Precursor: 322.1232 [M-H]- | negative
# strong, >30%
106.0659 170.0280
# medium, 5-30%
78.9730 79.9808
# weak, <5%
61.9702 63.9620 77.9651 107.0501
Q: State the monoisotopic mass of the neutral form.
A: 323.1304
Q: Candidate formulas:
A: C9H20F3N3O6 (+0.2 ppm), C15H21N3O3S (+0.4 ppm), C13H15F2N7O (-0.4 ppm), C10H22ClN7OS (+3.0 ppm), C12H19F2N3O5 (+3.7 ppm); 19 CHNOPSFCl formulas within 5 ppm
Q: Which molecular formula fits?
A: C15H21N3O3S
Q: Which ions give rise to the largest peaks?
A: 170.0280 C7H8NO2S-; 106.0659 C7H8N-; 79.9808 H2NO2S-; 78.9730 HNO2S-
Q: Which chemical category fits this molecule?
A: Benzenesulfonamides
Q: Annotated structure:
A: Cc1ccc(S(=O)(=O)NC(=O)NN2CC3CCCC3C2)cc1
Q: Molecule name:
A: gliclazide
Q: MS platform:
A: Orbitrap ID-X
Q: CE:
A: NCE 60
